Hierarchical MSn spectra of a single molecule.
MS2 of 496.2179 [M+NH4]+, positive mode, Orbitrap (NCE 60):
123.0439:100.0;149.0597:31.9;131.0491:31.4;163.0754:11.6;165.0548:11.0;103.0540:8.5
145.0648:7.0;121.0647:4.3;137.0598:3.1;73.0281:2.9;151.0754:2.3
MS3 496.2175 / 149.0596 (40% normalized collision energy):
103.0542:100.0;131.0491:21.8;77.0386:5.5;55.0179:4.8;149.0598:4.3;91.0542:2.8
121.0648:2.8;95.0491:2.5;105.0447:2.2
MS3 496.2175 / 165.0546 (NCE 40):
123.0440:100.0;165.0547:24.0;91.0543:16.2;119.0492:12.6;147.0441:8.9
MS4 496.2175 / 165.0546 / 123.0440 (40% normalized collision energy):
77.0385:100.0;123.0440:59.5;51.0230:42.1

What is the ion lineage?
C24H34NO10+, minus C15H25NO8 gives C9H9O2+
C24H34NO10+, minus C15H25NO7 gives C9H9O3+, minus C2H2O gives C7H7O2+
Which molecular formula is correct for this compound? C24H30O10. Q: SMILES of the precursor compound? O=C(CCc1ccc(O)c(O)c1)CC(CCc1ccc(O)c(O)c1)OC1OCC(O)C(O)C1O. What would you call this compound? Oregonin. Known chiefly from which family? Betulaceae.
